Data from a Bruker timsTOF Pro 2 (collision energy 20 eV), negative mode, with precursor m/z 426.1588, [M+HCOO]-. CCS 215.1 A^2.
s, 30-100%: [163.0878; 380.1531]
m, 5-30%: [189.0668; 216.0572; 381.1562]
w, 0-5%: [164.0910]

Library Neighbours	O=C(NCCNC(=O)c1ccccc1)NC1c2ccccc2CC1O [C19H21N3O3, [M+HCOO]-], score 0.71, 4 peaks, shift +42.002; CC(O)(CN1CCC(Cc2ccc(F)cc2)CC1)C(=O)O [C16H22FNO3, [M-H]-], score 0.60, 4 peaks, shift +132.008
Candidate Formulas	C19H27NO5S (-1.0 ppm), C20H20FN5O2 (+1.3 ppm), C9H23ClF3N9O2 (-2.5 ppm), C13H27ClF3N3O4 (-9.5 ppm), C14H27N3O7S (+9.5 ppm); 81 CHNOPSFCl formulas within 10 ppm
Formula	C20H20FN5O2
Neutral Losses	CH2O2 (formic acid from the adduct) to 380.1531
Smiles	O=C(NCCNC(=O)c1ccccc1)NCc1ccc(-n2ccnc2)c(F)c1
